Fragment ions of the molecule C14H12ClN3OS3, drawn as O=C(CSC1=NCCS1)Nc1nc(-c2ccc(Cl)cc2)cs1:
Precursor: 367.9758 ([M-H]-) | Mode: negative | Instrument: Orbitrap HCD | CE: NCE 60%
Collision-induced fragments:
strong (>30%): 233.9900 57.9752 [CNS-]
medium (5-30%): 66.0093
weak (<5%): 71.9908 [C2H2NS-] 41.9981 [CNO-]
